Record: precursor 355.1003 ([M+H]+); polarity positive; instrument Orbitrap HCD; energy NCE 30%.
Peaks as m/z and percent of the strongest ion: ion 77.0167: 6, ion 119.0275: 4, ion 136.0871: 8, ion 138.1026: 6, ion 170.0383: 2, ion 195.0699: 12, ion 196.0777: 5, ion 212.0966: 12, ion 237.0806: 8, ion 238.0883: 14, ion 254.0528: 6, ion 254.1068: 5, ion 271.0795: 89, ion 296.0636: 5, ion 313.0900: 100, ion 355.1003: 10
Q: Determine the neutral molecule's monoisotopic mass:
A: 354.0933
Q: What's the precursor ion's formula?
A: C13H19N6O2S2+
Q: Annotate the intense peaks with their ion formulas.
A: 313.0900 C11H17N6OS2+; 271.0795 C9H15N6S2+; 254.0528 C9H12N5S2+
Q: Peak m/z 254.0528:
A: C9H12N5S2+
Q: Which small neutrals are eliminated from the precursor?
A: C2H2O (ketene) to 313.0900
Q: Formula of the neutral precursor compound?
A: C13H18N6O2S2
Q: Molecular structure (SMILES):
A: c1(NC(C)=O)nnc(CCCCCc2nnc(NC(C)=O)s2)s1
